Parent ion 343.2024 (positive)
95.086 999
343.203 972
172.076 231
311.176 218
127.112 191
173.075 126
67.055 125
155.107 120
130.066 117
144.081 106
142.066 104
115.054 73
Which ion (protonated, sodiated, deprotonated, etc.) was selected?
[M+H]+
Chemical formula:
C20H26N2O3
Structural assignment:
COCCC1(C(=O)NCc2cc(OC)nc3ccccc23)CCCC1
Q: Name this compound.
1-(2-methoxyethyl)-N-[(2-methoxyquinolin-4-yl)methyl]cyclopentane-1-carboxamide
MS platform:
Bruker timsTOF Pro 2
Which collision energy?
stepped 20/40/60 eV
Collision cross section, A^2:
182.4
